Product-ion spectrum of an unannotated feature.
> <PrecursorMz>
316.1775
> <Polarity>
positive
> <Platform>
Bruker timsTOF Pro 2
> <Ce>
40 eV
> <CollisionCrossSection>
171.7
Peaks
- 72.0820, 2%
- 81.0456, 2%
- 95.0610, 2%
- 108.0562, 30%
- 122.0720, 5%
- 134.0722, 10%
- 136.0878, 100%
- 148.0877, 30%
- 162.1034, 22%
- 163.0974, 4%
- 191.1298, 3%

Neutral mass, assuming [M+H]+: 316.1775 - 1.0073 = 315.1702 Da.
Formula: C16H21N5O2, +2.2 ppm, RDBE 9 (one of 24 candidates at 10 ppm).
So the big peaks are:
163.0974 C8H11N4+, loss of C8H11NO2
162.1034 C9H12N3+, loss of C7H10N2O2
148.0877 C8H10N3+, loss of C8H12N2O2
136.0878 C7H10N3+, loss of C9H12N2O2
134.0722 C7H8N3+, loss of C9H14N2O2
122.0720 C6H8N3+, loss of C10H14N2O2
108.0562 C5H6N3+, loss of C11H16N2O2
Which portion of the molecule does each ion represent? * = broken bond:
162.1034 *CCCN(CC*)c1cccnn1
The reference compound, c1cnnc(N2CCCN(Cc3noc4c3COCC4)CC2)c1, has the formula C16H21N5O2.
